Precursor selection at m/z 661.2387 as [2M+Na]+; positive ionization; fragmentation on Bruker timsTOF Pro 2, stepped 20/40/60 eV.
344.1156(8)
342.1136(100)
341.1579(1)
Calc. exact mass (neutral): 319.1242. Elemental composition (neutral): C17H21NO3S. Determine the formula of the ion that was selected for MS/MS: C34H42N2NaO6S2+. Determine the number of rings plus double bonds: 8.
